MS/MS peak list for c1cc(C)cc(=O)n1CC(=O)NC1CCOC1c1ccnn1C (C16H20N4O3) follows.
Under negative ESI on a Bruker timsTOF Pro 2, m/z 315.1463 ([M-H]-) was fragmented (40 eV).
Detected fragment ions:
strong (>30%): 92.051 108.046 122.062
medium (5-30%): 95.050
weak (<5%): 81.046 94.066 315.149
